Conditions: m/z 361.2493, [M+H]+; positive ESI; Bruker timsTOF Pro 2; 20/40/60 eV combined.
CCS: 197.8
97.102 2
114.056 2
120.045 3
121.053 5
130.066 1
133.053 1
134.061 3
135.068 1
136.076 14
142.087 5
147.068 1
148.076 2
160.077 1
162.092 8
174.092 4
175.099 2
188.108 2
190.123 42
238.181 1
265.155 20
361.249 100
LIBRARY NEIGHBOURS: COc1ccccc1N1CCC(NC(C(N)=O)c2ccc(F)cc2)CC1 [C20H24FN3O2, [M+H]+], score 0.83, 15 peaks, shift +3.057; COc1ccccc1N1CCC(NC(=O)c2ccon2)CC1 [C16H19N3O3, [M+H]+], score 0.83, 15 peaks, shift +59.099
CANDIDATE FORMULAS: C18H33FN2O4 (-1.1 ppm), C21H32N2O3 (+2.0 ppm), C19H34F2N2S (+2.6 ppm), C15H33N6O2P (+4.9 ppm); 21 CHNOPSFCl formulas within 10 ppm
FORMULA: C21H32N2O3
FRAGMENTS: 265.155 C14H21N2O3+, 190.123 C12H16NO+, 136.076 C8H10NO+
RDBE: 7
SMILES: COc1ccccc1N1CCC(NC(=O)COC2CCC(C)CC2)CC1
